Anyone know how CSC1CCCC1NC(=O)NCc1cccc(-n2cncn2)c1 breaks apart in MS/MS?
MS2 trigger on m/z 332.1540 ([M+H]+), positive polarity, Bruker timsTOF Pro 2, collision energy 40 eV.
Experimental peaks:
> 30 %: m/z 67.054 [C5H7+],115.058 [C6H11S+],158.072 [C9H8N3+]
5–30 %: m/z 84.081 [C5H10N+],132.084 [C6H14NS+],175.098 [C9H11N4+],201.077 [C10H9N4O+]
≤ 5 %: m/z 65.039 [C5H5+],104.050 [C7H6N+],131.061 [C8H7N2+]
Collision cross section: 176.1
